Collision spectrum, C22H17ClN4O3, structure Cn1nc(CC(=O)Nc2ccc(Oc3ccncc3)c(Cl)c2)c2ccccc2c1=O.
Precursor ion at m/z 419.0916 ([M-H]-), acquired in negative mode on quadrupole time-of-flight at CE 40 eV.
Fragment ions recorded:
major [> 30 %]: m/z 102.034; 158.048; 173.071
minor [≤ 5 %]: m/z 144.045
